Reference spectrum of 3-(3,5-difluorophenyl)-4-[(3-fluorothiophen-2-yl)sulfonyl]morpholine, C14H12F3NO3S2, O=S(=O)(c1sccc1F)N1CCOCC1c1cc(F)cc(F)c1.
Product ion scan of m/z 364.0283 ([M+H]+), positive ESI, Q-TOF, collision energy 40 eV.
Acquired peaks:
s, >30%:
164.9479
m, 5-30%:
100.9854, 116.9803, 166.9442, 168.0608, 207.9895
w, <5%:
77.0366, 88.9864, 127.0359, 168.0661
